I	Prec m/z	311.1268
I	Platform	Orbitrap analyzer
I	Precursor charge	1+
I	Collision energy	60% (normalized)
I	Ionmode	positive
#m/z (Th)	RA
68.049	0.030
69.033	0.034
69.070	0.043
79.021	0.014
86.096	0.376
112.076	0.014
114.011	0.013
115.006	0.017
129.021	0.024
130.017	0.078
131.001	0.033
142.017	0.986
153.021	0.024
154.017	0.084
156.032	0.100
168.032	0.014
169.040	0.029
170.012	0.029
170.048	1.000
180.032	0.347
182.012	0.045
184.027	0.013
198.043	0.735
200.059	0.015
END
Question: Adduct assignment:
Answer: [M+H]+
Question: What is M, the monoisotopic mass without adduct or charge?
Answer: 310.1197
Question: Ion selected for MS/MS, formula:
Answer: C14H20ClN4O2+
Question: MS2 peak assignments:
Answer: 198.043 C8H9ClN3O+, 170.048 C7H9ClN3+, 142.017 C5H5ClN3+
Question: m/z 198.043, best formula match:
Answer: C8H9ClN3O+
Question: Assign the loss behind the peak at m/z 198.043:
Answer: C6H11NO
Question: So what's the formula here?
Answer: C14H19ClN4O2
Question: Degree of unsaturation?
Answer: 7
Question: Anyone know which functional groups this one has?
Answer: amide; aniline nitrogen; piperidine; morpholine; pyrimidine; aryl chloride
Question: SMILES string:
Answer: C1CCCCN1C(=O)C1CN(c2ncc(Cl)cn2)CCO1
